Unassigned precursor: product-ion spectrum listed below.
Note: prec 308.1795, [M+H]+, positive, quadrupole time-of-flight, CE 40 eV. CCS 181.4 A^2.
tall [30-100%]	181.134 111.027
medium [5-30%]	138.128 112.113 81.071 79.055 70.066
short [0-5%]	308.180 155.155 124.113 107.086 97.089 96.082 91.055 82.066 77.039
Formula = C16H25N3OS
Smiles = Cc1ccc(CNC(=O)NC2CC3CCCC(C2)N3C)s1
Name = 1-{9-methyl-9-azabicyclo[3.3.1]nonan-3-yl}-3-[(5-methylthiophen-2-yl)methyl]urea
